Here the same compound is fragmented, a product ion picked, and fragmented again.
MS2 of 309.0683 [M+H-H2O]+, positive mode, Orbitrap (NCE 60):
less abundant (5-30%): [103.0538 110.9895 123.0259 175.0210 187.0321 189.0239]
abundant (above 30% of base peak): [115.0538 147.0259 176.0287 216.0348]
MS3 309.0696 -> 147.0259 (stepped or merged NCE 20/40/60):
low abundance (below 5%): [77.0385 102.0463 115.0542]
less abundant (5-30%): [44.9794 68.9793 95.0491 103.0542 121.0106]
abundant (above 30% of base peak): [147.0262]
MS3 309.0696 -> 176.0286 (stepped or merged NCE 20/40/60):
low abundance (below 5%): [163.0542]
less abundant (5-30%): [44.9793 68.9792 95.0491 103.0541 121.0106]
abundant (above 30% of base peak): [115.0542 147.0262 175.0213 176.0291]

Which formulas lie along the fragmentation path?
C17H13N2O2S+ -(C8H6N2O2)-> C9H7S+
C17H13N2O2S+ -(C7H5N2O)-> C10H8OS+
{"formula": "C17H14N2O3S", "smiles": "OC(CNc1nc2ccccc2o1)c1ccc(-c2ccco2)s1"}
